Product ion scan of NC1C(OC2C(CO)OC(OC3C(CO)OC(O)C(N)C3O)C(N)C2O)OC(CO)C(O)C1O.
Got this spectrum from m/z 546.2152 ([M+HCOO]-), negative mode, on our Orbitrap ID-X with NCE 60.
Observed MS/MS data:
44.9978 (37)
59.0133 (100)
98.0240 (62)
100.0398 (76)
101.0238 (65)
112.0397 (51)
202.0714 (58)
